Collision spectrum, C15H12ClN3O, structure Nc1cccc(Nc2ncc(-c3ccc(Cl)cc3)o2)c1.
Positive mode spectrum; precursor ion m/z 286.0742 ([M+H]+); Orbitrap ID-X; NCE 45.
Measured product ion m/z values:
MZ & I(rel) \\
110.0602 & 100 \\
152.0264 & 88 \\
135.0555 & 81 \\
117.0575 & 64 \\
125.0155 & 58 \\
92.0496 & 35 \\
208.1001 & 30 \\
107.0606 & 26 \\
